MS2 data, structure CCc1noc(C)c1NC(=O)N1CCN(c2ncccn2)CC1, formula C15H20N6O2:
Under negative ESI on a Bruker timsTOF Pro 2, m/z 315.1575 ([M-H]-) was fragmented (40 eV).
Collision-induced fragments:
Abundant: [108.057 [C5H6N3-]]
Less abundant: [94.041 [C4H4N3-], 98.025, 152.059, 161.083 [C8H9N4-], 163.099 [C8H11N4-]]
Low abundance: [96.009, 109.041 [C5H5N2O-], 123.020 [C5H3N2O2-]]
